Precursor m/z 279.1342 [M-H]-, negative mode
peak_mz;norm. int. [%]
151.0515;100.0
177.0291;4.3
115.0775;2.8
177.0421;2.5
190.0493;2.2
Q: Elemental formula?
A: C14H20N2O4
Q: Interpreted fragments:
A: 151.0515 C7H7N2O2-
Q: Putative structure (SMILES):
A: CC(C)OC(=O)C(C)CNC(=O)c1ccc(=O)n(C)c1
Q: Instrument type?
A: Bruker timsTOF Pro 2
Q: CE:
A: 20/40 eV combined
Q: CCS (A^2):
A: 172.5
